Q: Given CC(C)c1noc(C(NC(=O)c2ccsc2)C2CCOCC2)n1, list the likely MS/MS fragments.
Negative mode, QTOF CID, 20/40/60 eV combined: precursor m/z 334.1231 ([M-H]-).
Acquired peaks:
334.124 40 C16H20N3O3S-
265.066 33
223.067 3 C11H13NO2S-
222.060 100 C11H12NO2S-
192.050 2 C10H10NOS-
126.002 25 C5H4NOS-
82.997 7 C4H3S-
Collision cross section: 186.8
